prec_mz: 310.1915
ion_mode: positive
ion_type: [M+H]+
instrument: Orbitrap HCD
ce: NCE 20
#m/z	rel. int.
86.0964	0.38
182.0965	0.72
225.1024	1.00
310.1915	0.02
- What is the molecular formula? C19H23N3O
- Structure, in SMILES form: c1cccnc1CC(NC(=O)N1CCCCC1)c1ccccc1
